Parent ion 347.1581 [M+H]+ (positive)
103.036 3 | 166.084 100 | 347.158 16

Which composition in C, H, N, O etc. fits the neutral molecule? C16H21F3N2O3. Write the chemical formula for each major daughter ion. 166.084 C7H11F3N+, 103.036 C5H5F2+. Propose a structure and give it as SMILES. FC(F)(F)C1CCCN(CC(=O)Nc2cc(OC)cc(OC)c2)C1. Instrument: Bruker timsTOF Pro 2. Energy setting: 20/40/60 eV combined. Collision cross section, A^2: 181.9.
